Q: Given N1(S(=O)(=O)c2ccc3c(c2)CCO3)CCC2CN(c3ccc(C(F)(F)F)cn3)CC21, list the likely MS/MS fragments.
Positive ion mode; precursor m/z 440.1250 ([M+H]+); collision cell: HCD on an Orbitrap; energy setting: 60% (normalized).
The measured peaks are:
[183.0112,36] (C8H7O3S+)
[175.0479,12] (C7H6F3N2+)
[147.0551,100]
[137.0595,23]
[135.0439,61]
[94.0648,7] (C6H8N+)
[91.0539,18] (C7H7+)
[82.0648,28] (C5H8N+)
